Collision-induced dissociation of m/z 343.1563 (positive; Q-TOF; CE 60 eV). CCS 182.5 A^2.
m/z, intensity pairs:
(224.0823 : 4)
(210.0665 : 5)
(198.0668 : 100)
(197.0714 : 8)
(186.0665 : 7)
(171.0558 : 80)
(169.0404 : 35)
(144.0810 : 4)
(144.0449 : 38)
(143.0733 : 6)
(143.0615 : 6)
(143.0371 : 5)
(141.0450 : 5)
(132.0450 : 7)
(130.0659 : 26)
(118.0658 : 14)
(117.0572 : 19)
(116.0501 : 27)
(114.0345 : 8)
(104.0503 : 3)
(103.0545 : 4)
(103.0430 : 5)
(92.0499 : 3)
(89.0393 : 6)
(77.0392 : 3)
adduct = [M+H]+
candidate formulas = C21H18N4O (+2.8 ppm), C12H21F3N4O4 (-7.2 ppm), C19H28Cl2O (-7.9 ppm); 52 CHNOPSFCl formulas within 10 ppm
formula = C21H18N4O
smiles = c1ccc2c(c1)oc1c(N3CC4(CCC4)C3c3cccnc3)ncnc12
